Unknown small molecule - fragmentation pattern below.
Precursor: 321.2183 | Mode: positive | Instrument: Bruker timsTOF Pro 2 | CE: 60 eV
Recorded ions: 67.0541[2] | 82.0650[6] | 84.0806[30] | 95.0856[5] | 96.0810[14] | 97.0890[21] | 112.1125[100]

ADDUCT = [M+H]+
FORMULA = C18H28N2O3
SMILES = COc1ccc(CCNC(=O)C2NCCCC2(C)C)cc1OC
NAME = N-[2-(3,4-dimethoxyphenyl)ethyl]-3,3-dimethylpiperidine-2-carboxamide
